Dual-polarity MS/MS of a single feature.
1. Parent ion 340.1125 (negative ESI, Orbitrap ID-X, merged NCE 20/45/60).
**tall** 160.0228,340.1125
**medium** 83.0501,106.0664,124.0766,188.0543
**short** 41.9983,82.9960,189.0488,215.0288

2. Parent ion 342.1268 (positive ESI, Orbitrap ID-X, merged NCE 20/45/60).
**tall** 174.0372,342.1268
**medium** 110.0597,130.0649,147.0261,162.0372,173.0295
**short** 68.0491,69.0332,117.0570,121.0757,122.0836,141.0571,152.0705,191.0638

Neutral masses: 341.1198 from 340.1125 as [M-H]-; 341.1195 from 342.1268 as [M+H]+.
Q: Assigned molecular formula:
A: C18H19N3O2S
Q: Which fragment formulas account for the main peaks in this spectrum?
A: from the [M+H]+ precursor, 191.0638 C10H11N2S+, 174.0372 C10H8NS+, 173.0295 C10H7NS+, 162.0372 C9H8NS+, 110.0597 C6H8NO+
Q: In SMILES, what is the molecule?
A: Cc1noc(C)c1CCC(=O)NCc1cccnc1-c1cccs1
